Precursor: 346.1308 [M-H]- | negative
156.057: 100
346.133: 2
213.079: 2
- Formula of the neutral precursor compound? C19H17N5O2
- Enter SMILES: CNC(=O)c1cccc(N2CC(O)=C(c3nc4ccccc4[nH]3)C2=N)c1
- Instrument: Orbitrap ID-X
- Which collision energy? NCE 45%
